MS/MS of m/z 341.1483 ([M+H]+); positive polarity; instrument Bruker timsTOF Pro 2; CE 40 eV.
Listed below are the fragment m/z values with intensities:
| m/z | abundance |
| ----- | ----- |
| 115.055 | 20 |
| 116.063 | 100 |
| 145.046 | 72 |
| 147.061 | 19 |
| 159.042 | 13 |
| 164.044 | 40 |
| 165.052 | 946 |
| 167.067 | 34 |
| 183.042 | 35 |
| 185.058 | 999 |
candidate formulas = C19H23ClF2O (+1.4 ppm), C17H19F3N2O2 (+3.4 ppm), C15H16N8O2 (+4.1 ppm), C13H26Cl2N4O2 (-6.6 ppm), C12H17F5N6 (-7.2 ppm); 59 CHNOPSFCl formulas within 10 ppm
formula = C17H19F3N2O2
name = 1-(4-{1-[3-(trifluoromethyl)phenyl]cyclopropanecarbonyl}piperazin-1-yl)ethan-1-one
smiles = CC(=O)N1CCN(C(=O)C2(c3cccc(C(F)(F)F)c3)CC2)CC1
